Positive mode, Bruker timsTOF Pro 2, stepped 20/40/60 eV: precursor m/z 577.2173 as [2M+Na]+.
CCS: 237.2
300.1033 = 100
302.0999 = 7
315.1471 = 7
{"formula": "C15H19NO2S", "fragments": "300.1033 C15H19NNaO2S+"}
